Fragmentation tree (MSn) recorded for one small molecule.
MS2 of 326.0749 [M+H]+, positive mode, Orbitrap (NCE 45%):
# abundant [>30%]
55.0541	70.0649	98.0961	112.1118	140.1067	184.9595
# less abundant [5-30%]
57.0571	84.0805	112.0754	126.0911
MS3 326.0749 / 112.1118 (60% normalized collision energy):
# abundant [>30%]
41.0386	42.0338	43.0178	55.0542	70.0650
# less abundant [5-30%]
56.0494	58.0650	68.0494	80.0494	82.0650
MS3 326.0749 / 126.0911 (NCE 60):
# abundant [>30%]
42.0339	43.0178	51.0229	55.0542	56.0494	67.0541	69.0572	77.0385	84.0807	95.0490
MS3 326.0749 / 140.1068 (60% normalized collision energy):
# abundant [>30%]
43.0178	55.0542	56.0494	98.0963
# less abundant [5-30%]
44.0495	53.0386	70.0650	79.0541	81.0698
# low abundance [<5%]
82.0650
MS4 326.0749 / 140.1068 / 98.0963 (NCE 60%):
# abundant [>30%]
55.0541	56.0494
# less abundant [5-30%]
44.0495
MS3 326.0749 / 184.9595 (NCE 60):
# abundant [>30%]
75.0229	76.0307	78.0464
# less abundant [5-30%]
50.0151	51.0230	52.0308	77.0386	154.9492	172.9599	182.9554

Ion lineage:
C15H21BrNO2+, minus C8H7BrO2 gives C7H14N+
C15H21BrNO2+, minus C8H9BrO gives C7H12NO+
C15H21BrNO2+, minus C7H7BrO gives C8H14NO+, minus C2H2O gives C6H12N+
C15H21BrNO2+, minus C8H15NO gives C7H6BrO+
Q: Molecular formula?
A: C15H20BrNO2
Q: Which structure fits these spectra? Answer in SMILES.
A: CC1CCCC(C)N1C(=O)COc1ccc(Br)cc1
